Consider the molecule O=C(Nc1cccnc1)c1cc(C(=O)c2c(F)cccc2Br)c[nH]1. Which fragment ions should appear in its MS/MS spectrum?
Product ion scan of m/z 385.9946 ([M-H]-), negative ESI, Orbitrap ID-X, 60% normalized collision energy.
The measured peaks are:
(41.998, 2.4) CNO-;(78.918, 100.0) Br-;(166.029, 2.5) C11H4NO-;(186.036, 11.7) C11H5FNO-;(245.955, 12.1) C11H5BrNO-
